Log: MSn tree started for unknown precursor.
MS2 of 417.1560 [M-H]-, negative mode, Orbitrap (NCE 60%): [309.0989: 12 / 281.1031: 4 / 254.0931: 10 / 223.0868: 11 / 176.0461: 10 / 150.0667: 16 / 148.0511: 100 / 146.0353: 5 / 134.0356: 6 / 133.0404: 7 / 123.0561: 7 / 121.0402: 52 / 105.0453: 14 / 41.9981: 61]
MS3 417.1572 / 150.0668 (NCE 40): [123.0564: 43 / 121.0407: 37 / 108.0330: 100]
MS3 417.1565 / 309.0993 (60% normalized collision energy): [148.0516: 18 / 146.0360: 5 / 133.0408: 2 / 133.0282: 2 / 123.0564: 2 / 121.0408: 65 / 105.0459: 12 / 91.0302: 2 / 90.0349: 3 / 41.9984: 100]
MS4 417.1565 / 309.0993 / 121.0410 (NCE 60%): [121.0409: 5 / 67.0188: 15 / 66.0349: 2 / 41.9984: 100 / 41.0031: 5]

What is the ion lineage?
C23H21N4O4-, minus C16H13NO3 gives C7H8N3O-
C23H21N4O4-, minus C7H8O gives C16H13N4O3-, minus C10H8N2O2 gives C6H5N2O-
{"formula": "C23H22N4O4", "smiles": "O=C(NCc1ccc(C(=O)N2CCc3c(nc[nH]c3=O)C2)cc1)OCc1ccccc1"}
